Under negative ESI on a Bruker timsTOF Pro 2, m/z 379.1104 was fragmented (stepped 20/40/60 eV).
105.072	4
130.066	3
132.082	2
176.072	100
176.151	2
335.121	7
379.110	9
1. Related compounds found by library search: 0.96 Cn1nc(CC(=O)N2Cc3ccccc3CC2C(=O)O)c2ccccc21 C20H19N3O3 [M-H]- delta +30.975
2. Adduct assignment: [M-H]-
3. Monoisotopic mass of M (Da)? 380.1172
4. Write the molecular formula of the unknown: C21H17FN2O4
5. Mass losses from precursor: CO2 (carbon dioxide) to 335.121
6. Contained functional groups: carboxylic acid; amide; benzene ring; aryl fluoride
7. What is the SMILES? O=C(O)C1Cc2ccccc2CN1C(=O)Cc1coc(-c2ccc(F)cc2)n1
